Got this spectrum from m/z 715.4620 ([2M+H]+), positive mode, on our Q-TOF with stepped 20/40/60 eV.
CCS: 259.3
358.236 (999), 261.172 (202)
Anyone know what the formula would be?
C18H27N7O
For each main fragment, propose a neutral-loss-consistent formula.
358.236 C18H28N7O+, 261.172 C14H21N4O+
Detected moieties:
alcohol, piperidine, pyrimidine
Which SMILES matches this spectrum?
Cn1cnnc1CC1(O)CCCN(c2ccnc(N3CCCCC3)n2)C1
